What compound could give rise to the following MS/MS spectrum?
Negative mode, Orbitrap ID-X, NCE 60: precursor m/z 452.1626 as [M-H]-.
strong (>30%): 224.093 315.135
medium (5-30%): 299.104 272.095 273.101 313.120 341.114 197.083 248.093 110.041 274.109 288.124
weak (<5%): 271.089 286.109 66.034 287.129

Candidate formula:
C25H20FN7O
Structure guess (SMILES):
Cn1cc(-c2ccc3c(Nc4cccc(NC(=O)Nc5cccc(F)c5)c4)ncnc3c2)cn1
What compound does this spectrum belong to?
SP-96
